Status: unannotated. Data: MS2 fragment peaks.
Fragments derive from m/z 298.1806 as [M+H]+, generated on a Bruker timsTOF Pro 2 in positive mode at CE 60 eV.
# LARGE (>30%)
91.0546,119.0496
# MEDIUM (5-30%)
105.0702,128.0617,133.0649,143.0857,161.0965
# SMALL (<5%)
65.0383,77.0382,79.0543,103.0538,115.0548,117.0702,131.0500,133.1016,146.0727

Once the [M+H]+ adduct is accounted for, M = 298.1806 - 1.0073 = 297.1733 Da.
20 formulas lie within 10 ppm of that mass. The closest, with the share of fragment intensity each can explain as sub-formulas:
C19H23NO2 +1.5 ppm, 100%
C14H24ClN5 +4.4 ppm, 91%
C12H20FN7O +6.7 ppm, 100%
Fragment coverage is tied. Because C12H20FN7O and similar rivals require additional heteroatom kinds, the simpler C19H23NO2 is chosen (+1.5 ppm; RDBE 9).
The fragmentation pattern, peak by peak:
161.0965 C11H13O+, loss of C8H11NO
146.0727 C10H10O+, loss of C9H14NO
143.0857 C11H11+, loss of C8H13NO2
133.0649 C9H9O+, loss of C10H15NO
128.0617 C10H8+, loss of C9H16NO2
119.0496 C8H7O+, loss of C11H17NO
105.0702 C8H9+, loss of C11H15NO2
91.0546 C7H7+, loss of C12H17NO2; benzyl/tropylium
65.0383 C5H5+, loss of C14H19NO2
The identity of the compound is OCc1ccccc1CNCc1ccc2c(c1)CC(C)(C)O2, formula C19H23NO2.
